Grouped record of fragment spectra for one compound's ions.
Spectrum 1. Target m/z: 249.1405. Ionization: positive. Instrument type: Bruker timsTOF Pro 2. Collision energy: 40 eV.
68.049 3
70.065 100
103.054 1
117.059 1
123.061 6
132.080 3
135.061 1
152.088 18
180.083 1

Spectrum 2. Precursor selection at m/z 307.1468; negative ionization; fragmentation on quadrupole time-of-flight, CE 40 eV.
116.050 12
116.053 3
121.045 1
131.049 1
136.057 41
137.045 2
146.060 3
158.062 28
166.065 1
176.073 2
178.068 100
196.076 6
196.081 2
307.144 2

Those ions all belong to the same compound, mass 248.1332 from 249.1405 as [M+H]+, 248.1329 from 307.1468 as [M+CH3COO]-.
Molecular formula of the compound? C14H17FN2O
Main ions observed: from the [M+CH3COO]- precursor, 196.076 C13H10NO-, 178.068 C10H9FNO-, 136.057 C8H7FN-, 116.050 C8H6N-
Which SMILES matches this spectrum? C1CN(C(=O)C2CCCN2)Cc2ccc(F)cc21
